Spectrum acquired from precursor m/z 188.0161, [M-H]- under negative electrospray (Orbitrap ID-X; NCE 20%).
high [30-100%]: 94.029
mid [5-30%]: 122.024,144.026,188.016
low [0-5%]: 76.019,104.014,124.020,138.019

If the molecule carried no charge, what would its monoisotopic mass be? 189.0237
What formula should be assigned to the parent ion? C7H4F2NO3-
Which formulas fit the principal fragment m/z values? 144.026 C6H4F2NO-, 138.019 C6H4NO3-, 122.024 C6H4NO2-, 94.029 C5H4NO-
Which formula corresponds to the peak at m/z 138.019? C6H4NO3-
Which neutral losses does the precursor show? CO2 (carbon dioxide) to 144.026
State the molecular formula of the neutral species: C7H5F2NO3
Anyone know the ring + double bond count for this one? 5
Which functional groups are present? carboxylic acid; pyridine
SMILES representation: O=C(O)c1cccc(OC(F)F)n1
Which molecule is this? 6-(Difluoromethoxy)picolinic acid
